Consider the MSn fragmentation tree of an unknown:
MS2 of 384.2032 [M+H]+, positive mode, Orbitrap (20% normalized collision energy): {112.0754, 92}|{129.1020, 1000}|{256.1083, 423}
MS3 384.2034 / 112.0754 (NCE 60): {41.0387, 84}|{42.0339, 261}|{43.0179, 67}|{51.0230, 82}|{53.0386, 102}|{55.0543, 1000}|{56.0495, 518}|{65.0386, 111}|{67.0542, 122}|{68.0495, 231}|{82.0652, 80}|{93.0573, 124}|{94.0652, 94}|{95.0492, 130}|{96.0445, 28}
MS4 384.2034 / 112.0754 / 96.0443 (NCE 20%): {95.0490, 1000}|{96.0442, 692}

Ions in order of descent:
C20H26N5O3+, minus C14H16N4O2 gives C6H10NO+, minus CH4 gives C5H6NO+
Question: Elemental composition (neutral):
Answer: C20H25N5O3
Question: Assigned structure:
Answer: CCn1nc(C)cc1C(=O)Nc1ccccc1C(=O)N1CCC(C(N)=O)CC1
